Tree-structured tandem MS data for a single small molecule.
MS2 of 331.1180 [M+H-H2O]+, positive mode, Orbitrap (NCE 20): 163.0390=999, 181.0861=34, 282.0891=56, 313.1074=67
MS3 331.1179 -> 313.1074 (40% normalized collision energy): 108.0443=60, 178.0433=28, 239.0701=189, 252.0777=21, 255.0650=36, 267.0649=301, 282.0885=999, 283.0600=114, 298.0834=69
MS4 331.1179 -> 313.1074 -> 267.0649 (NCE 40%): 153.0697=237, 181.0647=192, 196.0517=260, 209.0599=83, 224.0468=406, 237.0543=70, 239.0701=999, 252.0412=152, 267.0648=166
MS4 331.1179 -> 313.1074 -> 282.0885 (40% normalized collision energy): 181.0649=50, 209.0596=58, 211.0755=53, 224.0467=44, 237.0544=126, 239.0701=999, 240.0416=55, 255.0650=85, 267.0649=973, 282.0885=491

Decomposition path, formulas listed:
C18H19O6+ -(H2O)-> C18H17O5+ -(C2H6O)-> C16H11O4+
C18H19O6+ -(H2O)-> C18H17O5+ -(CH3O)-> C17H14O4+
1. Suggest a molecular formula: C18H20O7
2. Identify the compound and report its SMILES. COc1cc(C(O)c2cc3c(cc2CO)OCO3)cc(OC)c1OC
